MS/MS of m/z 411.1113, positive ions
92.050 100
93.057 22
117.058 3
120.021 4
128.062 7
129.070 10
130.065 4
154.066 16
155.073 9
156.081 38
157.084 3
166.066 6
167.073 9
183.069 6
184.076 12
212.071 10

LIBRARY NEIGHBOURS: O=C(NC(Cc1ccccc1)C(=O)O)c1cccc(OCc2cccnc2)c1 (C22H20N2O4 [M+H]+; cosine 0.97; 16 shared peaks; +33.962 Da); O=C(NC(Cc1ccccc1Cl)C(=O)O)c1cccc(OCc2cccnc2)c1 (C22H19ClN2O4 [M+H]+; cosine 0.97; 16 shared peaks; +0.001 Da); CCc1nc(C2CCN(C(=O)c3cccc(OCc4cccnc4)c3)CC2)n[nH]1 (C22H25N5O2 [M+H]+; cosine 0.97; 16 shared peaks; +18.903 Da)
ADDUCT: [M+H]+
FORMULA: C22H19ClN2O4
NAME: 3-(3-chlorophenyl)-2-({3-[(pyridin-3-yl)methoxy]phenyl}formamido)propanoic acid
SMILES: O=C(NC(Cc1cccc(Cl)c1)C(=O)O)c1cccc(OCc2cccnc2)c1
INSTRUMENT: Bruker timsTOF Pro 2
COLLISION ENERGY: 60 eV
CCS: 186.0
